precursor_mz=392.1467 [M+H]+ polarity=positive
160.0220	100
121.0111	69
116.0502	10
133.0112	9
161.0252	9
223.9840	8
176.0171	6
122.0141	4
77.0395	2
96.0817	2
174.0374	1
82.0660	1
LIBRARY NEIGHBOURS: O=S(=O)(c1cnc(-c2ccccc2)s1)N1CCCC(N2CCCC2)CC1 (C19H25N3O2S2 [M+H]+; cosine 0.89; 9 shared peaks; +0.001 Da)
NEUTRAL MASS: 391.1388
CANDIDATE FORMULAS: C16H26NO8P (-0.5 ppm), C19H25N3O2S2 (+1.5 ppm), C16H29ClF3NS2 (+3.1 ppm), C15H25ClF3NO5 (+5.3 ppm), C14H23F2N7S2 (-7.7 ppm); 121 CHNOPSFCl formulas within 10 ppm
FORMULA: C19H25N3O2S2
FRAGMENTS: 223.9840 C9H6NO2S2+, 160.0220 C9H6NS+
SMILES: O=S(=O)(c1csc(-c2ccccc2)n1)N1CCCC(N2CCCC2)CC1
INSTRUMENT: Bruker timsTOF Pro 2
COLLISION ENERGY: 60 eV
CCS: 192.3
